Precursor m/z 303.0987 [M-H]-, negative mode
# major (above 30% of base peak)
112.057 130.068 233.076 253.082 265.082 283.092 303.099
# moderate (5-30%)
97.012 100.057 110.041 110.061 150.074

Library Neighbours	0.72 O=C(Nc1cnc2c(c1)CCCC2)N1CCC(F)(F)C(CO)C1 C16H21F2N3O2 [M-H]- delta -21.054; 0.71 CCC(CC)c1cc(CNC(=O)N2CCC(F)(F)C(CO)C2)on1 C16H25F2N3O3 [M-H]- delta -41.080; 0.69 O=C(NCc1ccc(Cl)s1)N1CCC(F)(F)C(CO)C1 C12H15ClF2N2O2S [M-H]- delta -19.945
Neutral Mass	304.1057
Candidate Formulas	C13H18F2N2O2S (+0.9 ppm), C10H16F4N2O4 (+4.5 ppm), C15H19ClF2O2 (+6.0 ppm); 50 CHNOPSFCl formulas within 10 ppm
Formula	C13H18F2N2O2S
Fragments	283.092 C13H16FN2O2S-; 253.082 C12H14FN2OS-; 233.076 C12H13N2OS-; 130.068 C6H9FNO-; 112.057 C6H7FN-
Rdbe	5
Name	4,4-difluoro-3-(hydroxymethyl)-N-[(5-methylthiophen-2-yl)methyl]piperidine-1-carboxamide
Smiles	Cc1ccc(CNC(=O)N2CCC(F)(F)C(CO)C2)s1
Instrument	Bruker timsTOF Pro 2
Collision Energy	20/40/60 eV combined
Ccs	178.3
